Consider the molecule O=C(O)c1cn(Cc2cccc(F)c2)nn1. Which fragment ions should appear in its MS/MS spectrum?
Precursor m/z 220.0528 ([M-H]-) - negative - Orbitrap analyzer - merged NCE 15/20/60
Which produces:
INTENSE, over 30% at m/z 95.030 [C6H4F-], 120.025, 148.056, 176.062 [C9H7FN3-].
MODERATE, 5 to 30% at m/z 52.019, 70.994, 75.024 [C6H3-], 82.029, 100.019, 118.010, 122.041, 123.025, 128.050, 135.036.
FAINT, up to 5% at m/z 121.046, 220.053.
